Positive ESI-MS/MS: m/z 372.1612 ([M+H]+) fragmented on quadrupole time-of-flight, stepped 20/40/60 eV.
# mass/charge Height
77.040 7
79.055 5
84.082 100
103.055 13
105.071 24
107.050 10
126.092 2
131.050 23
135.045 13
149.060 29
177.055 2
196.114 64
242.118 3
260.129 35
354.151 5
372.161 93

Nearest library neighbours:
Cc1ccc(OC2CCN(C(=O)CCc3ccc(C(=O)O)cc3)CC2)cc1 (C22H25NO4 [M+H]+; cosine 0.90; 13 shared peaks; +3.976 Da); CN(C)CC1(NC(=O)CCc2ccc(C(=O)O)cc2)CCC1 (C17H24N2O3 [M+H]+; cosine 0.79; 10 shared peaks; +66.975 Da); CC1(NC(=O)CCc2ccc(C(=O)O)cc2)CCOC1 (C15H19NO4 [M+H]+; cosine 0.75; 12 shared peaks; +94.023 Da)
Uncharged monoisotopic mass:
371.1533
Formulas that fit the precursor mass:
C21H22FNO4 (+1.7 ppm), C13H24ClF6N3 (-6.4 ppm), C14H27FNO7P (+8.1 ppm), C12H26ClN5O6 (-8.7 ppm); 74 CHNOPSFCl formulas within 10 ppm
Give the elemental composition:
C21H22FNO4
What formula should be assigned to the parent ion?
C21H23FNO4+
Major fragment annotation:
260.129 C15H18NO3+, 196.114 C11H15FNO+, 149.060 C9H9O2+, 135.045 C8H7O2+, 84.082 C5H10N+
Proposed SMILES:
O=C(O)c1ccc(CCC(=O)N2CCC(Oc3ccc(F)cc3)CC2)cc1
